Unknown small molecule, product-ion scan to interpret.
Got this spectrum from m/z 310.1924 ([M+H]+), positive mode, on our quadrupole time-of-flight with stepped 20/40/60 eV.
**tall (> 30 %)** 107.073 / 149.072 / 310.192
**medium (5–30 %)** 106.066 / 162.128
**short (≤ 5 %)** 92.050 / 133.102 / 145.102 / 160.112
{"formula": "C19H23N3O", "smiles": "Cc1cc(C)c2c(c1)CCN(C(=O)NCc1ccc(C)nc1)C2", "name": "6,8-dimethyl-N-[(6-methylpyridin-3-yl)methyl]-1,2,3,4-tetrahydroisoquinoline-2-carboxamide"}
